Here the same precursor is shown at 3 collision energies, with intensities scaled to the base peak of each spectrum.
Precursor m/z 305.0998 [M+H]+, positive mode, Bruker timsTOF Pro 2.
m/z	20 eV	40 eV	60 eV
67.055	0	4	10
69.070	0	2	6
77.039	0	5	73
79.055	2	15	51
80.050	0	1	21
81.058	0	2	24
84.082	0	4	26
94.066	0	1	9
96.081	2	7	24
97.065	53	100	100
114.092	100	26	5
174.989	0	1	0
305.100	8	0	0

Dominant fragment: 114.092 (C6H12NO+) at low energy, 97.065 (C6H9O+) at high energy.
1. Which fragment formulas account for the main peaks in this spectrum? 114.092 C6H12NO+, 97.065 C6H9O+, 96.081 C6H10N+, 84.082 C5H10N+, 81.058 C5H7N+, 80.050 C5H6N+, 79.055 C6H7+, 77.039 C6H5+
2. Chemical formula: C12H20N2O3S2
3. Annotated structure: C1(CN)(NS(=O)(=O)c2cc(C)c(C)s2)CCOCC1
4. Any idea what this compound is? N-[4-(aminomethyl)oxan-4-yl]-4,5-dimethylthiophene-2-sulfonamide
